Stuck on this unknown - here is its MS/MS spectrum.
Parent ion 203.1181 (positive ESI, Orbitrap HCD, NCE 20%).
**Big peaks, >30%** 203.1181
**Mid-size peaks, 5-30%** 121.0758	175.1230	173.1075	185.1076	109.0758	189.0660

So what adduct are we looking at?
[M+H-H2O]+
Mass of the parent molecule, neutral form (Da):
220.1212
Formula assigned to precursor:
C12H15N2O+
For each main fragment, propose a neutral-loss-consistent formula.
185.1076 C12H13N2+, 175.1230 C11H15N2+, 173.1075 C11H13N2+, 121.0758 C7H9N2+, 109.0758 C6H9N2+
What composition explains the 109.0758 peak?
C6H9N2+
What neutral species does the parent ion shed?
H2O (water) to 185.1076, CO (carbon monoxide) to 175.1230, CH2O (formaldehyde) to 173.1075
What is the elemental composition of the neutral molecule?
C12H16N2O2
From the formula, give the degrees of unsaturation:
6
Detected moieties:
carboxylic acid, pyridine, piperidine
Inferred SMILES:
Cc1ccc(N2CCC(C(=O)O)CC2)nc1
